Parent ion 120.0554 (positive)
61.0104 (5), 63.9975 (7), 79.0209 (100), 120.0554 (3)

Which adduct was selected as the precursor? [M+H-2H2O]+. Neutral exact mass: 155.0695. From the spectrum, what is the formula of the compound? C6H9N3O2. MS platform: Orbitrap ID-X. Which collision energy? NCE 20%.
